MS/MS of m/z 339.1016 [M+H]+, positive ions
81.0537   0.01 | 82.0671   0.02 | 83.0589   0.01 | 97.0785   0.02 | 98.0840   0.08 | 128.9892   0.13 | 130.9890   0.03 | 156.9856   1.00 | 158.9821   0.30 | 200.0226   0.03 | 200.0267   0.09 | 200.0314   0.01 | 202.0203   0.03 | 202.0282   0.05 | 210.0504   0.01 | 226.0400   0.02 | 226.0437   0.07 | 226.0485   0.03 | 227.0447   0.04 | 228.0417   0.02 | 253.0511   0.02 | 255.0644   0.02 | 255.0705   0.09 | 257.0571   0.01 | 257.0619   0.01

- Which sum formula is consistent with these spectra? C15H16ClFN4O2
- Assign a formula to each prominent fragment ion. 255.0705 C12H13ClFN2O+; 226.0437 C11H10ClFNO+; 156.9856 C7H3ClFO+; 128.9892 C6H3ClF+; 98.0840 C5H10N2+
- Identify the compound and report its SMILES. c1(C(=O)N2CCN(Cc3noc(C)n3)CC2)ccc(Cl)c(F)c1
- MS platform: Bruker timsTOF Pro 2
- CE: 40 eV
- Collision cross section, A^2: 184.5
